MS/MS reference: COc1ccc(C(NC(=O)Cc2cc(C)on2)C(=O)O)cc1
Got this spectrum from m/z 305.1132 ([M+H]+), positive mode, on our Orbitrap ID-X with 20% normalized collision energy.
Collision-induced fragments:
>30%	165.0546 [C9H9O3+]
5-30%	259.1077 [C14H15N2O3+] 137.0596 [C8H9O2+] 136.0757 [C8H10NO+]
